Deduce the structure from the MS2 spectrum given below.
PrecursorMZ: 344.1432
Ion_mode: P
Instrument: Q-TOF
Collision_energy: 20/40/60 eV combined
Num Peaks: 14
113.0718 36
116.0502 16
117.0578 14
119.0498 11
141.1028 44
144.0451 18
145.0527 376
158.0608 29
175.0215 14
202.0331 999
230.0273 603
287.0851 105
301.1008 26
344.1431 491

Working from [M+H]+: M = 344.1432 - 1.0073 = 343.1359 Da.
59 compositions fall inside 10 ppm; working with C18H21N3O2S (+1.4 ppm; RDBE 10).
Proposed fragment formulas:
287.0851 C15H15N2O2S+, loss of C3H7N
230.0273 C12H8NO2S+, loss of C6H14N2
202.0331 C11H8NOS+, loss of C7H14N2O
141.1028 C7H13N2O+, loss of C11H9NOS
113.0718 C5H9N2O+, loss of C13H13NOS
Assigned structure CN1CCCN(C(=O)c2cnc(-c3ccc4c(c3)CCO4)s2)CC1; molecular formula C18H21N3O2S.
